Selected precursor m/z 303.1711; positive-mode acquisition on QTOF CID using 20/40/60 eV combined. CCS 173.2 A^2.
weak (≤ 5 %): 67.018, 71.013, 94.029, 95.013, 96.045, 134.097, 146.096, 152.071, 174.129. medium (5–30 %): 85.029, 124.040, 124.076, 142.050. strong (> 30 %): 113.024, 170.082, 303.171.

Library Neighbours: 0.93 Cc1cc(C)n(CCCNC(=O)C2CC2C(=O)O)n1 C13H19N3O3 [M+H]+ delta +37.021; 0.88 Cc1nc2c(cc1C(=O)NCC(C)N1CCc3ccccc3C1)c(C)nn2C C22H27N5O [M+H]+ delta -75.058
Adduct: [M+H]+
Formula: C17H22N2O3
Fragments: 170.082 C8H12NO3+; 152.071 C8H10NO2+; 142.050 C6H8NO3+; 134.097 C9H12N+; 124.076 C7H10NO+; 124.040 C6H6NO2+; 113.024 C5H5O3+; 85.029 C4H5O2+
Groups: carboxylic acid, amide, tertiary amine, benzene ring
Smiles: C1C(C(=O)O)C1C(=O)NCCCN1CCc2ccccc2C1
